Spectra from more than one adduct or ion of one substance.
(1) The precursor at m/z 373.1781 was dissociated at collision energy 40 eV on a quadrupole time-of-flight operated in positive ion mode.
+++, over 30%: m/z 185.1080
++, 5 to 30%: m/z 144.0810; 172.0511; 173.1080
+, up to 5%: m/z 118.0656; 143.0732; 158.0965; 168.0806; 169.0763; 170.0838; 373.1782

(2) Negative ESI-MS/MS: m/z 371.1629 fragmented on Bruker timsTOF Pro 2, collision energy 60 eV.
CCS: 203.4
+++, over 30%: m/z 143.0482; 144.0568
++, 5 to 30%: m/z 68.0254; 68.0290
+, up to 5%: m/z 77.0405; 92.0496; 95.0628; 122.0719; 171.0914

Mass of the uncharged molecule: 372.1708 from 373.1781 as [M+H]+, 372.1702 from 371.1629 as [M-H]-.
Provide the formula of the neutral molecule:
C21H20N6O
Which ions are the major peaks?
from the [M-H]- precursor, 171.0914 C11H11N2-; 144.0568 C8H6N3-; 122.0719 C6H8N3-; 95.0628 C5H7N2-; 68.0254 C2H2N3-
Canonical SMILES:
Cc1nn(-c2ccccc2)c(C)c1CNC(=O)c1ccc(-n2cncn2)cc1
